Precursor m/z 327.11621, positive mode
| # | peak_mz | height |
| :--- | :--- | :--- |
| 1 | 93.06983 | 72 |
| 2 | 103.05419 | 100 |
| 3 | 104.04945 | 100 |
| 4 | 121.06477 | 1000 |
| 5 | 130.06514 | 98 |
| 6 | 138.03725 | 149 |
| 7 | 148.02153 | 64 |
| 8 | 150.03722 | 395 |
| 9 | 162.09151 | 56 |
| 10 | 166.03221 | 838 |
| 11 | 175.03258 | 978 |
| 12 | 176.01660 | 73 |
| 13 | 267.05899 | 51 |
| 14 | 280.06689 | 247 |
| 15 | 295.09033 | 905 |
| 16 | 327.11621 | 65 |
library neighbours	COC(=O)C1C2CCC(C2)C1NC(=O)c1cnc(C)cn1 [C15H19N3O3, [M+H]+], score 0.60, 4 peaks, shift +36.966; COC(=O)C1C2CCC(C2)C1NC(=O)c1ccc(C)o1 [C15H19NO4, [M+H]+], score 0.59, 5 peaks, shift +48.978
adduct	[M+H]+
formula	C18H18N2O2S
fragments	295.09033 C17H15N2OS+, 175.03258 C9H7N2S+, 121.06477 C8H9O+
neutral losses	CH4O (methanol) to 295.09033
smiles	COCCc1ccc(Oc2ncnc3sc4c(c23)CCC4)cc1
instrument	Orbitrap ID-X
collision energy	NCE 45%
